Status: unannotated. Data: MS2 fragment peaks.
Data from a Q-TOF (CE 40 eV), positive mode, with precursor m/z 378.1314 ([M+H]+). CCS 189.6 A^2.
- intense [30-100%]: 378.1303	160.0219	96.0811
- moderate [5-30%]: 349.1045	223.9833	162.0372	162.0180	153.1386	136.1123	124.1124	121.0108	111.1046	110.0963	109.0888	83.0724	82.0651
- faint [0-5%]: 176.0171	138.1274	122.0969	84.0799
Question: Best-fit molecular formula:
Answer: C18H23N3O2S2
Question: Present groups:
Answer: secondary amine; sulfonamide; benzene ring; piperidine; pyrrolidine; thiazole
Question: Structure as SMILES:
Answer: O=S(=O)(c1csc(-c2ccccc2)n1)N1CCC(C2CCNC2)CC1
